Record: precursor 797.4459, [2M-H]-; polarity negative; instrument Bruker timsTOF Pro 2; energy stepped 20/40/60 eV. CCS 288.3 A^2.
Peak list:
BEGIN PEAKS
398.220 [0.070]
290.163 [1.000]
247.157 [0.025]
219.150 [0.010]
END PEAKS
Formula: C21H29N5O3
Precursor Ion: C42H57N10O6-
Name: benzyl N-({3-[1-(3-methylbutanoyl)piperidin-4-yl]-1H-1,2,4-triazol-5-yl}methyl)carbamate
Smiles: CC(C)CC(=O)N1CCC(c2n[nH]c(CNC(=O)OCc3ccccc3)n2)CC1
